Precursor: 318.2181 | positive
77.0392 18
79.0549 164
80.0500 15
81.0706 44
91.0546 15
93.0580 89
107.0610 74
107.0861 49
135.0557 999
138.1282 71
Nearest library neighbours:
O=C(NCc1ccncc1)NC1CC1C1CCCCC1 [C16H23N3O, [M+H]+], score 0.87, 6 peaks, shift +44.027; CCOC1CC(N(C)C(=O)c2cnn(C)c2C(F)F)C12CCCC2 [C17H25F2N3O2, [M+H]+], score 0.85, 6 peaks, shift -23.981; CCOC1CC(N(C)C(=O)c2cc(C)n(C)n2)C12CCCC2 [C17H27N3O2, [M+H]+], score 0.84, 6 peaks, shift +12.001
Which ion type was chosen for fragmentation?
[M+H]+
Provide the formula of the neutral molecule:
C18H27N3O2
Annotate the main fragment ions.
138.1282 C9H16N+, 135.0557 C7H7N2O+, 107.0610 C6H7N2+, 93.0580 C6H7N+, 79.0549 C6H7+
Top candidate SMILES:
CCOC1CC(N(C)C(=O)NCc2ccncc2)C12CCCC2
What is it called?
3-{3-ethoxyspiro[3.4]octan-1-yl}-3-methyl-1-[(pyridin-4-yl)methyl]urea
Instrument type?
Bruker timsTOF Pro 2
Energy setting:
40 eV
CCS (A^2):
185.2
